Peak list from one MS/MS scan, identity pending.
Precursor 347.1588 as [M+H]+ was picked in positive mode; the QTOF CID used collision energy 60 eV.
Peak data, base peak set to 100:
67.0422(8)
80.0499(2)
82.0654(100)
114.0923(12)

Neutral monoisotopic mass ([M+H]+): 347.1588 - 1.0073 = 346.1515 Da
Elemental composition C16H21F3N2O3 (+3.2 ppm, RDBE 6), picked from 66 formulas within 10 ppm.
Key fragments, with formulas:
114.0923 C6H12NO+, loss of C10H10F3NO2
82.0654 C5H8N+, loss of C11H14F3NO3
67.0422 C4H5N+, loss of C12H17F3NO3
Substructures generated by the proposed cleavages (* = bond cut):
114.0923 *C1CC(OC)CN1C
82.0654 *C1CC(*)N(C)C1
The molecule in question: (2S,4S)-4-methoxy-1-methyl-N-{2-[2-(trifluoromethyl)phenoxy]ethyl}pyrrolidine-2-carboxamide (C16H21F3N2O3), SMILES COC1CC(C(=O)NCCOc2ccccc2C(F)(F)F)N(C)C1.
